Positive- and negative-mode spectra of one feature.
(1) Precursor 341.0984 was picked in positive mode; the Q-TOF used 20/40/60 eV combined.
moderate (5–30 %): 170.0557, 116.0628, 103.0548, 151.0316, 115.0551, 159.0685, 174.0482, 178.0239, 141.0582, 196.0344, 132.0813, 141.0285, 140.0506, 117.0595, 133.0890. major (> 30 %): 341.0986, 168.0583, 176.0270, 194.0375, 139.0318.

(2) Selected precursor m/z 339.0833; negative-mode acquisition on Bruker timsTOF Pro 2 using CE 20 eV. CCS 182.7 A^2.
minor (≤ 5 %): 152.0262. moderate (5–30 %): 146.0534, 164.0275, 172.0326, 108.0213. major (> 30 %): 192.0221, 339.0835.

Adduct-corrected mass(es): 340.0911 from 341.0984 as [M+H]+; 340.0906 from 339.0833 as [M-H]-.
Predicted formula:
C15H15ClF2N4O
Main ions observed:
from the [M-H]- precursor, 192.0221 C10H7ClNO-; 172.0326 C6H4F2N3O-; 164.0275 C9H7ClN-; 146.0534 C5H6F2N3-
Structure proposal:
O=C(Nc1cnn(CC(F)F)c1)N1CCc2cc(Cl)ccc2C1
